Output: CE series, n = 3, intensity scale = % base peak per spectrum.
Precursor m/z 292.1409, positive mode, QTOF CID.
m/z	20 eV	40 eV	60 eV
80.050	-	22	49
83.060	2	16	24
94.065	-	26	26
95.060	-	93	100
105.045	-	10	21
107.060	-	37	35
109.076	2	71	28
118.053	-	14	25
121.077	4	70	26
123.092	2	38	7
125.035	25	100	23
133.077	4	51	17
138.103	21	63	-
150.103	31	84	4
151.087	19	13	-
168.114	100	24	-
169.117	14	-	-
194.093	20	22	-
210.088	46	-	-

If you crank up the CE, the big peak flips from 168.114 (C8H14N3O+) to 95.060 (C5H7N2+).
Q: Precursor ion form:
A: [M+H]+
Q: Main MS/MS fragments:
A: 210.088 C9H12N3O3+, 194.093 C9H12N3O2+, 168.114 C8H14N3O+, 151.087 C8H11N2O+, 150.103 C8H12N3+, 138.103 C7H12N3+, 133.077 C8H9N2+, 125.035 C5H5N2O2+
Q: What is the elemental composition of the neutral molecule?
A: C13H17N5O3
Q: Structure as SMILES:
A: Cc1cc(NC(=O)NC2CCOC2c2cnn(C)c2)no1
